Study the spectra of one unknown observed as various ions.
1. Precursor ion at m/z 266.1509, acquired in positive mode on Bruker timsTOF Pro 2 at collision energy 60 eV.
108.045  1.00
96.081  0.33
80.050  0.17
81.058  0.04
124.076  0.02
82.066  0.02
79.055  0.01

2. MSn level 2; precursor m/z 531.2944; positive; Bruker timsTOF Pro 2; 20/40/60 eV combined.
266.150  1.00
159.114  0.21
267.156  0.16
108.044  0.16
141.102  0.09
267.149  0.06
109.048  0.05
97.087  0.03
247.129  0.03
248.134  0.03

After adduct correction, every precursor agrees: 265.1436 from 266.1509 as [M+H]+, 265.1436 from 531.2944 as [2M+H]+.
Elemental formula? C13H19N3O3. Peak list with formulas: from the [2M+H]+ precursor, 266.150 C13H20N3O3+, 159.114 C7H15N2O2+, 141.102 C7H13N2O+, 108.044 C6H6NO+, 97.087 C6H11N+. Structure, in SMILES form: Cc1[nH]ccc1C(=O)N1CCCC(O)(CC(N)=O)C1.
